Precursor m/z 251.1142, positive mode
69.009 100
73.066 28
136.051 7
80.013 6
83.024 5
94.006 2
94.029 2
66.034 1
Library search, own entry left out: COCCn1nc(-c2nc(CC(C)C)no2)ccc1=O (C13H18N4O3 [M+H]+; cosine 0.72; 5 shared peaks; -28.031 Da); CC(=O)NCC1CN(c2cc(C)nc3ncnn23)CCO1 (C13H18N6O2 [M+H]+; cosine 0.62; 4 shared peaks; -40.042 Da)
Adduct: [M+H]+
Formula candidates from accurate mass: C11H14N4O3 (+1.3 ppm), C9H16F2N4S (+2.2 ppm), C11H22O2S2 (+3.2 ppm), C10H19ClN2O3 (-6.0 ppm), C11H17ClF2N2 (+8.4 ppm); 12 CHNOPSFCl formulas within 10 ppm
Anyone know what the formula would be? C11H14N4O3
Label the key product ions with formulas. 80.013 C4H2NO+; 73.066 C4H9O+; 69.009 C2HN2O+
Putative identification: 6-[3-(2-methoxypropan-2-yl)-1,2,4-oxadiazol-5-yl]-2-methyl-2,3-dihydropyridazin-3-one
Tentative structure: O(C)C(C)(C)c1noc(-c2ccc(=O)n(C)n2)n1
Instrument: Bruker timsTOF Pro 2
Collision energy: 60 eV
CCS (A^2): 165.7
